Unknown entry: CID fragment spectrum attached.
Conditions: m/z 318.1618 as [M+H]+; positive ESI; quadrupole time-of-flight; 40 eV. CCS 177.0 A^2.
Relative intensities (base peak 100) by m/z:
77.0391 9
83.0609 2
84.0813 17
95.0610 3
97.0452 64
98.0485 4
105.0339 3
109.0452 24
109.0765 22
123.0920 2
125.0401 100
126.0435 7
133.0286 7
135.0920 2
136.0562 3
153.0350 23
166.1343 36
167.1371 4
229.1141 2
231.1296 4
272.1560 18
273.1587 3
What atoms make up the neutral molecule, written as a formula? C17H20FN3O2
Annotated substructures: carboxylic acid; tertiary amine; benzene ring; piperidine; pyrazole; aryl fluoride
Output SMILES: Cn1nccc1C1CCN(C(C(=O)O)c2ccccc2F)CC1
